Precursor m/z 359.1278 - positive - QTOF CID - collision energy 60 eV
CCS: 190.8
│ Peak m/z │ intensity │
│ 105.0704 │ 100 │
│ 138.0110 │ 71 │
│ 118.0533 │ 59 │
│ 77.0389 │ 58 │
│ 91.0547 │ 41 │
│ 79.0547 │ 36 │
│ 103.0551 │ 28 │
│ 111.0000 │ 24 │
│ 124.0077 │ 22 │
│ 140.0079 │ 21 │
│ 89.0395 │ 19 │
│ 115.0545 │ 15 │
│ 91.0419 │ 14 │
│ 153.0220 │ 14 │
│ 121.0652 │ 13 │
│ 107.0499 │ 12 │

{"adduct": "[M+H]+", "neutral_mass": "358.1197", "formula": "C18H19ClN4O2", "precursor_ion": "C18H20ClN4O2+", "groups": "alcohol; benzene ring; aryl chloride", "name": "1-[5-(3-chlorophenyl)-2H-1,2,3,4-tetrazol-2-yl]-3-(2,6-dimethylphenoxy)propan-2-ol", "smiles": "Cc1cccc(C)c1OCC(O)Cn1nnc(-c2cccc(Cl)c2)n1"}
